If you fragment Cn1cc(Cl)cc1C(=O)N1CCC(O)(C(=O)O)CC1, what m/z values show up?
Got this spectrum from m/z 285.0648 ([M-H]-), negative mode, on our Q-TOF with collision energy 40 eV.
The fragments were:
69.0349 77 C4H5O-
99.9962 22 C4H3ClN-
114.0108 412 C5H5ClN-
157.0176 999 C6H6ClN2O-
223.0648 21 C11H12ClN2O-
239.0590 212 C11H12ClN2O2-
285.0646 82 C12H14ClN2O4-
